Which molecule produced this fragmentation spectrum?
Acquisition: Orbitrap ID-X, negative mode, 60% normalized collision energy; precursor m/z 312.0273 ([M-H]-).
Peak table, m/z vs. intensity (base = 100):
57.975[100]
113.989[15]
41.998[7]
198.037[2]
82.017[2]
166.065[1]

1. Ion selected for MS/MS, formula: C15H10N3OS2-
2. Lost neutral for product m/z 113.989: C12H8NS
3. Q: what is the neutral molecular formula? C15H11N3OS2
4. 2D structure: S=c1[nH]nc(CN2c3ccccc3Sc3ccccc32)o1
